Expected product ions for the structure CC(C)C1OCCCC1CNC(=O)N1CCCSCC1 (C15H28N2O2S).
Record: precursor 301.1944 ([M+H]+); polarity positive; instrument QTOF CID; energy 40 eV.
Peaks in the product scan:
    73.0116 (4)
    75.0274 (5)
    81.0709 (8)
    88.0226 (3)
    90.0379 (12)
    101.0426 (20)
    116.0170 (4)
    116.0533 (3)
    118.0692 (100)
    123.1177 (3)
    142.1238 (3)
    144.0484 (18)
CCS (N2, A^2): 169.4
